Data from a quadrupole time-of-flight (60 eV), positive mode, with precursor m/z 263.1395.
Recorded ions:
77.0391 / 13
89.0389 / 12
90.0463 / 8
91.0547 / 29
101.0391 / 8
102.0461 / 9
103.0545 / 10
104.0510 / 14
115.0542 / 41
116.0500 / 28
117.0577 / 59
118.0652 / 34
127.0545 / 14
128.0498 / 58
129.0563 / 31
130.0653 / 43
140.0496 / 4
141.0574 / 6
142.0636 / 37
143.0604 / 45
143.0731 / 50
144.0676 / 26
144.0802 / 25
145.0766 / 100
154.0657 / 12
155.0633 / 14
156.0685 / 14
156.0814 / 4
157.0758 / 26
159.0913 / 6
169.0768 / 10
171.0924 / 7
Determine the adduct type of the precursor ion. [M+H]+. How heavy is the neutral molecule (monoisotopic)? 262.1317. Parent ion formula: C14H19N2O3+. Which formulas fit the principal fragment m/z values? 145.0766 C9H9N2+; 143.0731 C10H9N+; 143.0604 C9H7N2+; 128.0498 C9H6N+; 117.0577 C8H7N+. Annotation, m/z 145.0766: C9H9N2+. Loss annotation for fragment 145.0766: C5H10O3. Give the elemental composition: C14H18N2O3. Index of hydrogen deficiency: 7. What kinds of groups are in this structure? amide; methoxy; benzene ring; indole. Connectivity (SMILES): COCCn1ccc2cc(NC(=O)COC)ccc21.
